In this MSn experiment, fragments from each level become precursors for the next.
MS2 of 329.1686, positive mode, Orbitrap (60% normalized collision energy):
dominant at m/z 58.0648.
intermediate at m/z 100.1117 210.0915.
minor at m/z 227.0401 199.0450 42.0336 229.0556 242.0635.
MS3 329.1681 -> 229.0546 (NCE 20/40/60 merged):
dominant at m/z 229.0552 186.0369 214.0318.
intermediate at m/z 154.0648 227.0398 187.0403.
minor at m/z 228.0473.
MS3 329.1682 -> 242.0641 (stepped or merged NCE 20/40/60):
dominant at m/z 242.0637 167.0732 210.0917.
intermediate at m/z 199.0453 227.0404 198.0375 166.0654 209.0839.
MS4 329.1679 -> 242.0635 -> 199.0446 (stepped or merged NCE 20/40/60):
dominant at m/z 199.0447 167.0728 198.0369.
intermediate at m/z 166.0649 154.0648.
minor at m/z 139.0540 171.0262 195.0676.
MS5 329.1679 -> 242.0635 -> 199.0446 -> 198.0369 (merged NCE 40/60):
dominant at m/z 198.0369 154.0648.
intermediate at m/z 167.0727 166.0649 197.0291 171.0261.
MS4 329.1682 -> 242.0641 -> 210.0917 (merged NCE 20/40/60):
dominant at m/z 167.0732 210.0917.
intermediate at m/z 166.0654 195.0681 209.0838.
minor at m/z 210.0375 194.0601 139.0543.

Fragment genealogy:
C19H25N2OS+ -(C6H14N)-> C13H11NOS+
C19H25N2OS+ -(C5H13N)-> C14H12NOS+ -(C2H3O)-> C12H9NS+ -(H)-> C12H8NS+
C19H25N2OS+ -(C5H13N)-> C14H12NOS+ -(S)-> C14H12NO+
Question: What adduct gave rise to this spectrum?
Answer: [M+H]+
Question: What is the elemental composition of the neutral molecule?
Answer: C19H24N2OS
Question: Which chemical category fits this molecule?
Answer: Phenothiazines
Question: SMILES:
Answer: COc1ccc2c(c1)N(CC(C)CN(C)C)c1ccccc1S2
Question: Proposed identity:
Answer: Levomepromazine
